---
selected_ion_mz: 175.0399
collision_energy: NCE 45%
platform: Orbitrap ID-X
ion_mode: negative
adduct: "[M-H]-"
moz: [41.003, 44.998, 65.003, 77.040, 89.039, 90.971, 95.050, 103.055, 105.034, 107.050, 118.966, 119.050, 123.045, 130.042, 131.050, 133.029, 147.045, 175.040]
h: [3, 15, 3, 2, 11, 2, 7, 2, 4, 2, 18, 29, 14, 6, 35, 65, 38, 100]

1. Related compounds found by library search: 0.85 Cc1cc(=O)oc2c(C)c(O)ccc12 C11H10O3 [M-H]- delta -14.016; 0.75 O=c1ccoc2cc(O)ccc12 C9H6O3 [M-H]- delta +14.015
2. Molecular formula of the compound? C10H8O3
3. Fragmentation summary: 147.045 C9H7O2-, 133.029 C8H5O2-, 131.050 C9H7O-, 130.042 C9H6O-, 119.050 C8H7O-
4. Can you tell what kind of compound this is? Phenylpropanoids and polyketides > Coumarins and derivatives > Hydroxycoumarins
5. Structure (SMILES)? Cc1cc(=O)oc2cc(O)ccc12
6. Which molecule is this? 4-methylumbelliferone
7. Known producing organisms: Ferula fukanensis
